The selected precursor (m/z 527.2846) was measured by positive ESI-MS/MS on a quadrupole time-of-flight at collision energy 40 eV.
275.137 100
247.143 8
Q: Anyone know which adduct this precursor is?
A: [2M+Na]+
Q: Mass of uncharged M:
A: 252.1474
Q: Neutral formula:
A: C13H20N2O3
Q: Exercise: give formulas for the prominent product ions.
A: 275.137 C13H20N2NaO3+, 247.143 C12H20N2NaO2+
Q: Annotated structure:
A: CC#CCN(C)C(=O)CN1CCCCC(O)C1=O
